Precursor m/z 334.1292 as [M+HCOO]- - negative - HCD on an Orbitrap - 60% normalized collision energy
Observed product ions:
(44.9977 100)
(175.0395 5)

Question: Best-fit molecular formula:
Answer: C16H19NO4
Question: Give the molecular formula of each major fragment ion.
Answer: 175.0395 C10H7O3-
Question: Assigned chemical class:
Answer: Phenylpropanoids and polyketides > Coumarins and derivatives
Question: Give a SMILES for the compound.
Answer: Cc1cc(=O)oc2cc(OCC(=O)NCC(C)C)ccc12
